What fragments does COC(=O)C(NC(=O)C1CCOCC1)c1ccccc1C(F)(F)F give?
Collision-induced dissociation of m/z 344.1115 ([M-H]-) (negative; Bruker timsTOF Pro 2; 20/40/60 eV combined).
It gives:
133.0328:23 145.0269:14 164.0316:5 177.0228:4 184.0382:5 192.0473:66 194.0617:42 200.0323:6 226.0880:14 254.0832:100 256.0978:7 270.0776:15 284.0930:70 312.0862:73 344.1116:7
Collision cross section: 176.6
